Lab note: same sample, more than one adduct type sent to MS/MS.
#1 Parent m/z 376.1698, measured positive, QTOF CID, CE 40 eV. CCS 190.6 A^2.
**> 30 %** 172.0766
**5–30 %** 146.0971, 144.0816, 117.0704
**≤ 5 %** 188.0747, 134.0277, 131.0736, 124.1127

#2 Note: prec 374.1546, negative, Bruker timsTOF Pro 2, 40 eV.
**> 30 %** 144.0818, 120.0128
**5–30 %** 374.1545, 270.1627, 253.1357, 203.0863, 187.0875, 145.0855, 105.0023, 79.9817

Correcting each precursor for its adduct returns 375.1625 from 376.1698 as [M+H]+, 375.1619 from 374.1546 as [M-H]-.
1. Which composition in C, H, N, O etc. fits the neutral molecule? C19H25N3O3S
2. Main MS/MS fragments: from the [M+H]+ precursor, 188.0747 C8H14NO2S+; 172.0766 C11H10NO+; 146.0971 C10H12N+; 144.0816 C10H10N+; 134.0277 C4H8NO2S+
3. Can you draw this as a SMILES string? Cc1ccc2[nH]c(C(=O)NC3CCCN(S(=O)(=O)C4CC4)C3)cc2c1C
